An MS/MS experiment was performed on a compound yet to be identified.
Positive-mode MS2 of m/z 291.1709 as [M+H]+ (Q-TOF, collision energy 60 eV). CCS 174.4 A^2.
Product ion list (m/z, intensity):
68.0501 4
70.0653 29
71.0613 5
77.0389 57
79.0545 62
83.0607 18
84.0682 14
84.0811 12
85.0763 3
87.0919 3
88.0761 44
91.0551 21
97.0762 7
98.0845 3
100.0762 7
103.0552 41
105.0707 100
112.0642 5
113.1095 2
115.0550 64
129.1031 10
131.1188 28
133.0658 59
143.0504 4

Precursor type [M+H]+; M(neutral) = 291.1709 - 1.0073 = 290.1636 Da.
The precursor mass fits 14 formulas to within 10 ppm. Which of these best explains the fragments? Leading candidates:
C9H22N8OS -0.4 ppm, 69%
C16H22N2O3 +2.0 ppm, 97%
C14H19FN6 -6.5 ppm, 71%
C9H19FN8O2 +7.3 ppm, 70%
m/z 133.0658 -> C9H9O+ (from C16H22N2O3); no match within C14H19FN6.
Formula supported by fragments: C16H22N2O3, +2.0 ppm, RDBE 7.
Key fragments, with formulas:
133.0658 C9H9O+, loss of C7H14N2O2
131.1188 C6H15N2O+, loss of C10H8O2
115.0550 C9H7+, loss of C7H16N2O3
105.0707 C8H9+, loss of C8H14N2O3
103.0552 C8H7+, loss of C8H16N2O3
88.0761 C4H10NO+, loss of C12H13NO2
79.0545 C6H7+, loss of C10H16N2O3
77.0389 C6H5+, loss of C10H18N2O3; phenyl
70.0653 C4H8N+, loss of C12H15NO3
For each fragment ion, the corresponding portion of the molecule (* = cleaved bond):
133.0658 *C1(O)Cc2ccccc2C1
131.1188 *N1CCN(CCO)CC1
115.0550 *C1(*)Cc2ccccc2C1
105.0707 *Cc1ccccc1C*
Identified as O=C(N1CCN(CCO)CC1)C1(O)Cc2ccccc2C1 (molecular formula C16H22N2O3).
